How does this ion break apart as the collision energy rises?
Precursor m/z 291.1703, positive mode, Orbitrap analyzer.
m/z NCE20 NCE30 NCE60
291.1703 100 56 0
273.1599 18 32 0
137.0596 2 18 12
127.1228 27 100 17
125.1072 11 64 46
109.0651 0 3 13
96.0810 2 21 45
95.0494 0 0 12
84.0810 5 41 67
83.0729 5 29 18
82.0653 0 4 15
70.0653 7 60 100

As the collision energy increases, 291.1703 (C16H23N2O3+) gives way to 70.0653 (C4H8N+) as the dominant ion.
{"adduct": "[M+H]+", "fragments": "273.1599 C16H21N2O2+, 137.0596 C8H9O2+, 127.1228 C7H15N2+, 125.1072 C7H13N2+, 109.0651 C7H9O+, 96.0810 C6H10N+, 95.0494 C6H7O+, 84.0810 C5H10N+", "formula": "C16H22N2O3", "smiles": "COc1ccc(OCC(=O)N2CCN3CCCC3C2)cc1"}
